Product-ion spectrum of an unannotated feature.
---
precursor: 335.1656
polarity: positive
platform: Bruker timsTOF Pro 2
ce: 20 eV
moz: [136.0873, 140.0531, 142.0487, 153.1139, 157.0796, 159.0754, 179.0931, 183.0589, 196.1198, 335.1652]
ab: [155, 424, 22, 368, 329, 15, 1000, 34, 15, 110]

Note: [M+H]+ assumed; M = 335.1656 - 1.0073 = 334.1583 Da.
Against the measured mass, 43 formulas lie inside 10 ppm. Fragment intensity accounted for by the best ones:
C12H23FN6O2S -1.2 ppm, 100%
C15H22N6OS +2.2 ppm, 98%
C12H20F2N6O3 +5.5 ppm, 100%
C14H26N2O5S +6.2 ppm, 100%
Coverage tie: C15H22N6OS and C12H20F2N6O3. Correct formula C15H22N6OS, mass error +2.2 ppm, RDBE 8.
Consistent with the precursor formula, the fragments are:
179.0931 C8H11N4O+, loss of C7H12N2S
157.0796 C7H13N2S+, loss of C8H10N4O
153.1139 C7H13N4+, loss of C8H10N2OS
140.0531 C7H10NS+, loss of C8H13N5O
136.0873 C7H10N3+, loss of C8H13N3OS
Matched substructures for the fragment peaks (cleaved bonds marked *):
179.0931 *C(=O)NC1CCCn2nc(C)nc21
157.0796 *NC(CC)c1ncc(C)s1
153.1139 *NC1CCCn2nc(C)nc21
140.0531 *C(CC)c1ncc(C)s1
Final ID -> CCC(NC(=O)NC1CCCn2nc(C)nc21)c1ncc(C)s1 | C15H22N6OS
